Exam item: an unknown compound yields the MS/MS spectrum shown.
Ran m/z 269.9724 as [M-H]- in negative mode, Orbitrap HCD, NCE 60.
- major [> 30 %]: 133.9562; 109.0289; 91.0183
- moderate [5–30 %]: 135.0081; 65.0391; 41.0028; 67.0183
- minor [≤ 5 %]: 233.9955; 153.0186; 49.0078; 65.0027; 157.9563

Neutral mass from [M-H]-: 269.9724 + 1.0073 = 270.9797 Da.
Within 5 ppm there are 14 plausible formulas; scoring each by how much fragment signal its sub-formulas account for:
C10H7ClNO4P -1.6 ppm, 100%
C6H5F3N3O2PS +1.7 ppm, 98%
C11H7Cl2NO3 -2.3 ppm, 99%
Parsimony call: C11H7Cl2NO3 (-2.3 ppm, RDBE 8) beats C10H7ClNO4P, which covers the fragments equally but needs more heteroatom kinds.
Here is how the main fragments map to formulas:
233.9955 C11H5ClNO3-, loss of hydrogen chloride (ClH)
135.0081 C7H3O3-, loss of C4H3Cl2N
133.9562 C4H2Cl2N-, loss of C7H4O3
109.0289 C6H5O2-, loss of C5HCl2NO
91.0183 C6H3O-, loss of C5H3Cl2NO2
65.0391 C5H5-, loss of C6HCl2NO3
Bond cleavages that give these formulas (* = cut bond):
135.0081 *C(=O)c1c(O)cccc1O
133.9562 *c1cc(Cl)c(Cl)[nH]1
109.0289 *c1c(O)cccc1O
Pathway, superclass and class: Alkaloids > Proline alkaloids > Pyrrole alkaloids
From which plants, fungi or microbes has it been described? Pseudomonas fluorescens, Pseudomonas aeruginosa
Final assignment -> Pyoluteorin, C11H7Cl2NO3, O=C(c1cc(Cl)c(Cl)[nH]1)c1c(O)cccc1O
